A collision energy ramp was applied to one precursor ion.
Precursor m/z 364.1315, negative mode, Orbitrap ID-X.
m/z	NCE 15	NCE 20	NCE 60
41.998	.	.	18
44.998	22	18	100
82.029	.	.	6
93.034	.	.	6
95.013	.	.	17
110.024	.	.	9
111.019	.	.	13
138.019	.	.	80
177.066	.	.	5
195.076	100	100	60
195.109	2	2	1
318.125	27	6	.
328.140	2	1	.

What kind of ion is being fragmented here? [M+HCOO]-. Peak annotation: 318.125 C16H17FN3O3-; 138.019 C6H4NO3-; 111.019 C4H3N2O2-; 95.013 C5H3O2-; 41.998 CNO-. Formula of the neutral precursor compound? C16H18FN3O3. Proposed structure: O=C(NCC(=O)N1CCC1)C1CC(=O)N(c2ccc(F)cc2)C1.
